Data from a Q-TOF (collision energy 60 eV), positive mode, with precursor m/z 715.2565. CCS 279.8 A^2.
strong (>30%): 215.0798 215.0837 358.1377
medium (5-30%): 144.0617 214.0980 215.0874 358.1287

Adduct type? [2M+H]+. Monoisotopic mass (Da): 357.1259. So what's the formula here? C17H19N5O2S. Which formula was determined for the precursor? C34H39N10O4S2+. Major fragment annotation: 214.0980 C12H12N3O+. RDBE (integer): 11. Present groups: amide; phenol; benzene ring; pyrazole. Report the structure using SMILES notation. Cc1ccc(-c2cc(C(=O)Nc3nnc(C(C)C)s3)[nH]n2)c(O)c1C.
